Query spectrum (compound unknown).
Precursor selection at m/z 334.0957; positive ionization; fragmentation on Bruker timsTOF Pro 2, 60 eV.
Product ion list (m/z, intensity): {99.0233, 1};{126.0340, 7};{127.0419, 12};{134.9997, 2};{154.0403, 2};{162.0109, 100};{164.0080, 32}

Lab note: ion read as [M+H]+, so M = 334.0957 - 1.0073 = 333.0884 Da.
74 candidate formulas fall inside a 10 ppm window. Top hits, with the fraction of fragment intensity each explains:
C16H16ClN3O3 +1.2 ppm, 100%
C15H16N3O4P +1.7 ppm, 100%
C14H12FN5O4 +3.3 ppm, 99%
C14H15N5O3S -3.4 ppm, 100%
Although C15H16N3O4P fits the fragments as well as C16H16ClN3O3 does, the formula is C16H16ClN3O3 (+1.2 ppm, RDBE 10).
Fragment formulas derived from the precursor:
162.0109 C9H5ClN+, loss of C7H12N2O3
127.0419 C9H5N+, loss of C7H12ClN2O3
126.0340 C9H4N+, loss of C7H13ClN2O3
Each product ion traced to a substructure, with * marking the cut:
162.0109 *c1ccc2ccc(Cl)cc2n1
127.0419 *c1ccc2ccc(*)nc2c1
126.0340 *c1ccc2ccc(*)nc2c1
With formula C16H16ClN3O3, the structure that explains the spectrum is COC1CC(C(N)=O)N(C(=O)c2ccc3ccc(Cl)cc3n2)C1.
